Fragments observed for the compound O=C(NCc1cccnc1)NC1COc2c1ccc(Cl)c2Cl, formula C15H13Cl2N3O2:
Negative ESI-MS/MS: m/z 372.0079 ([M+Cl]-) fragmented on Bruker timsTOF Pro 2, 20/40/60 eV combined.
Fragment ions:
S over 30%: 200.977, 201.982, 293.024, 336.030, 372.004. M 5 to 30%: 160.959, 164.997, 173.964, 174.972.
Ion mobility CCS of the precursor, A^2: 256.4
